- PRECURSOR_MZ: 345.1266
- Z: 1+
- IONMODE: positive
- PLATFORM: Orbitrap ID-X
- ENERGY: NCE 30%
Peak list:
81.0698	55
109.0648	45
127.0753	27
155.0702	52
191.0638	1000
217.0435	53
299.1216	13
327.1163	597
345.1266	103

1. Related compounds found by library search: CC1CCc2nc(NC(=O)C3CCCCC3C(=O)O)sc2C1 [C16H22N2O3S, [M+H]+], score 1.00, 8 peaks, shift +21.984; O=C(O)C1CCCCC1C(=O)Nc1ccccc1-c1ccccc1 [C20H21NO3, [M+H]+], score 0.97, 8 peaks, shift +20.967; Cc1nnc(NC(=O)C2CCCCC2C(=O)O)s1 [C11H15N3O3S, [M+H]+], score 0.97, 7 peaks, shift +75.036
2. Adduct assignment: [M+H]+
3. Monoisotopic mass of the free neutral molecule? 344.1195
4. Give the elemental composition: C18H20N2O3S
5. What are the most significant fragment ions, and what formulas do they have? 327.1163 C18H19N2O2S+, 217.0435 C11H9N2OS+, 191.0638 C10H11N2S+, 155.0702 C8H11O3+, 109.0648 C7H9O+, 81.0698 C6H9+
6. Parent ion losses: H2O (water) to 327.1163
7. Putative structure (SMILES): Cc1ccc(-c2csc(NC(=O)C3CCCCC3C(=O)O)n2)cc1
